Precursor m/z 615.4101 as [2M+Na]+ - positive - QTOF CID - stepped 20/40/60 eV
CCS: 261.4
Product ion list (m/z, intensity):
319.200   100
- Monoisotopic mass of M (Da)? 296.2100
- Formula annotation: C16H28N2O3
- Key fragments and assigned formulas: 319.200 C16H28N2NaO3+
